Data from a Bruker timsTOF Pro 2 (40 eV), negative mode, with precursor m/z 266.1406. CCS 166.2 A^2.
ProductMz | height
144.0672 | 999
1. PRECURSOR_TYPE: [M-H]-
2. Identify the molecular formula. C14H21NO4
3. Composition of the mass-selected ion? C14H20NO4-
4. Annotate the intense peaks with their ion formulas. 144.0672 C6H10NO3-
5. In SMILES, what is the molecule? O=C(CC1=CCCCC1)NC1(C(=O)O)CCOCC1
